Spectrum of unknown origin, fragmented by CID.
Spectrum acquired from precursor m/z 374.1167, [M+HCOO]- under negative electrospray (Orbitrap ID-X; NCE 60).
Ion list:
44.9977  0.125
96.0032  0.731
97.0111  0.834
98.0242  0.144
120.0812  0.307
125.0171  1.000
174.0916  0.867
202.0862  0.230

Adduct [M+HCOO]- -> M = 374.1167 - 44.9982 = 329.1185 Da
Taking C17H19N3O2S from the 28 candidates at 5 ppm (-4.0 ppm error, RDBE 10).
Fragment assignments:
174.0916 C11H12NO-, loss of C7H8N2O3S
125.0171 C5H5N2S-, loss of C13H15NO4
120.0812 C8H10N-, loss of C10H10N2O4S
98.0242 C4H4NO2-, loss of C14H16N2O2S
It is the C17H19N3O2S compound drawn as c1ccsc1C=NNC(=O)CCC(=O)Nc1ccc(C)c(C)c1.
